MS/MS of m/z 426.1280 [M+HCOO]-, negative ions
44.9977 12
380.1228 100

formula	C18H18F3N3O3
groups	amide, benzene ring, pyridine, morpholine, trifluoromethyl
smiles	O=C(NCc1ccc(OC(F)(F)F)cc1)c1cncc(N2CCOCC2)c1
instrument	Orbitrap ID-X
collision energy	NCE 20
